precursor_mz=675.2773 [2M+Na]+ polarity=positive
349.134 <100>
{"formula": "C16H20F2N2O3", "instrument": "Bruker timsTOF Pro 2", "collision_energy": "20/40/60 eV combined", "ccs": "244.6"}
